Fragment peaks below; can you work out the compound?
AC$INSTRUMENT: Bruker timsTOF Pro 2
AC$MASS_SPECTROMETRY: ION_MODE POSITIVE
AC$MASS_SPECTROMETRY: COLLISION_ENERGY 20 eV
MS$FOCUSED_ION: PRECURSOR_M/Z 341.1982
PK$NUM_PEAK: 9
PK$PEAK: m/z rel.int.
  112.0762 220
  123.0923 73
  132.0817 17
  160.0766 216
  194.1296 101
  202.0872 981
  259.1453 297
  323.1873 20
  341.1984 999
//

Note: [M+H]+ assumed; M = 341.1982 - 1.0073 = 340.1909 Da.
10 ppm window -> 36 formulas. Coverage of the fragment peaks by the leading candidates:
C9H25FN10OS -2.4 ppm, 98%
C10H26FN8O2P +2.6 ppm, 94%
C19H24N4O2 +2.9 ppm, 100%
C9H22F2N10O2 +4.1 ppm, 99%
Candidate C19H24N4O2 preferred (+2.9 ppm, RDBE 10); candidates such as C9H22F2N10O2 achieve the same coverage only with more heteroatom kinds.
Product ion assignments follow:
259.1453 C15H19N2O2+, loss of C4H6N2
202.0872 C12H12NO2+, loss of C7H13N3
194.1296 C10H16N3O+, loss of C9H9NO
160.0766 C10H10NO+, loss of C9H15N3O
123.0923 C7H11N2+, loss of C12H14N2O2
112.0762 C6H10NO+, loss of C13H15N3O
Hence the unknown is c12ccccc1N(CCC(=O)NCCCn1cc(C)cn1)C(=O)CC2, corresponding to C19H24N4O2.
